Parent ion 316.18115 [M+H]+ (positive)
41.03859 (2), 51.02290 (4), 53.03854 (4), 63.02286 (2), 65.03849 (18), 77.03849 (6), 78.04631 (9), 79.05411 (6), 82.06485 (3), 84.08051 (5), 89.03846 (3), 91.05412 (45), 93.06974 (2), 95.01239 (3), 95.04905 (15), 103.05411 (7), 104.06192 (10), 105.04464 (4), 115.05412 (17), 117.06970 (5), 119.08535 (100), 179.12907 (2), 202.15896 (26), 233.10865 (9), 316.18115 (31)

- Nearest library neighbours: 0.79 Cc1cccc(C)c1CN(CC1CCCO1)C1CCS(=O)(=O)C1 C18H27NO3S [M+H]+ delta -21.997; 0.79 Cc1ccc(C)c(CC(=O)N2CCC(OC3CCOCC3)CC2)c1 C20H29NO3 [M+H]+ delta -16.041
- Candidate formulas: C21H21N3 (+1.0 ppm), C18H22FN3O (-2.6 ppm), C13H25N5O2S (+3.1 ppm), C10H24ClF2N7 (-3.5 ppm); 12 CHNOPSFCl formulas within 5 ppm
- Based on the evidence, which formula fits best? C18H22FN3O
- Which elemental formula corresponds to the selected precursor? C18H23FN3O+
- Assign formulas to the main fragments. 202.15896 C14H20N+, 119.08535 C9H11+, 91.05412 C7H7+
- Peaks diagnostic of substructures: 91.05412 = benzyl/tropylium; 84.08051 = tetrahydropyridinium (piperidine type); 77.03849 = phenyl
- Proposed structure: C1CC(Oc2ncc(F)cn2)CCN1Cc1cc(C)ccc1C
- Instrument: Orbitrap ID-X, MSn scans merged into one pseudo-MS2
- CE: merged NCE 20/30/40/60
